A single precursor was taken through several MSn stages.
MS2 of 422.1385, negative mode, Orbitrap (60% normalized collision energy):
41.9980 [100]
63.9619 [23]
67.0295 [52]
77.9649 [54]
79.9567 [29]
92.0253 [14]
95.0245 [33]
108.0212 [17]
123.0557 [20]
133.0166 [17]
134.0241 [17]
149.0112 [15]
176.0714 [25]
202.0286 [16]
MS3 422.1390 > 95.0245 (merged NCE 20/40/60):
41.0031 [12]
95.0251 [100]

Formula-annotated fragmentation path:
C19H24N3O6S- -(C15H21NO5S)-> C4H3N2O-
Q: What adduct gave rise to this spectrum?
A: [M-H]-
Q: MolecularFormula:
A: C19H25N3O6S
Q: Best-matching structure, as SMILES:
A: CCCOc1ccc(C(=O)NS(=O)(=O)c2cnn3c2OCCC3)c(OCCC)c1
